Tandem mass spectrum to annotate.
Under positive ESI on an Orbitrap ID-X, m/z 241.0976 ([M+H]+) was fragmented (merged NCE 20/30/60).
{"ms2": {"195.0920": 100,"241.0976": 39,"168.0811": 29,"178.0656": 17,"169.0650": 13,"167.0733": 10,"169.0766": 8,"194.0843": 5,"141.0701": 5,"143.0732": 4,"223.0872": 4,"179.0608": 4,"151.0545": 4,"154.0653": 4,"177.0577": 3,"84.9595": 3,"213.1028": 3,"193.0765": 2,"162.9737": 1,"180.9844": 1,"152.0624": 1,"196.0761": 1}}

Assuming [M+H]+, what neutral mass results? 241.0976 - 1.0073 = 240.0903 Da.
8 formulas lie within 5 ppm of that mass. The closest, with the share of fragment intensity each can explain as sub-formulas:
C6H14ClFN6O +0.7 ppm, 4%
C14H12N2O2 +1.9 ppm, 98%
C11H13FN2O3 -2.9 ppm, 2%
In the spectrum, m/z 195.0920 is attributed to C13H11N2+ from C14H12N2O2, which C6H14ClFN6O cannot reproduce.
With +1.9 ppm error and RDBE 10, C14H12N2O2 fits the fragments better than the alternatives.
Going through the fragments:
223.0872 C14H11N2O+, loss of water (H2O)
195.0920 C13H11N2+, loss of formic acid (or H2O + CO) (CH2O2)
194.0843 C13H10N2+, loss of CH3O2
178.0656 C13H8N+, loss of CH5NO2
Give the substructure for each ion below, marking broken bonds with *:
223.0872 *C(=O)c1cccc(C=Cc2ccc(N)cc2)n1
195.0920 *c1cccc(C=Cc2ccc(N)cc2)n1
194.0843 *c1cccc(C=Cc2ccc(N)cc2)n1
178.0656 *c1ccc(C=Cc2cccc(*)n2)cc1
The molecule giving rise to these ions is c1cc(C=Cc2cccc(C(=O)O)n2)ccc1N (C14H12N2O2).
The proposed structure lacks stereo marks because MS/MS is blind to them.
